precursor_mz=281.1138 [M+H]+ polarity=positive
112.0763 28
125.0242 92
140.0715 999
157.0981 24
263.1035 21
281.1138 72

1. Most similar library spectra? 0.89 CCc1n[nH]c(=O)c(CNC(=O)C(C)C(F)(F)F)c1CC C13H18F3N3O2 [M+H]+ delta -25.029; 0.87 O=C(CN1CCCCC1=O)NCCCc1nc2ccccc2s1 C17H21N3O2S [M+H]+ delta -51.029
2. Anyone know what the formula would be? C13H16N2O5
3. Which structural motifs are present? carboxylic acid, amide, lactam, furan
4. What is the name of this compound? 5-{[(1-methyl-2-oxopiperidin-4-yl)formamido]methyl}furan-2-carboxylic acid
5. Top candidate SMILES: CN1CCC(C(=O)NCc2ccc(C(=O)O)o2)CC1=O
6. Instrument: Bruker timsTOF Pro 2
7. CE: 20 eV
8. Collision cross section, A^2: 158.4
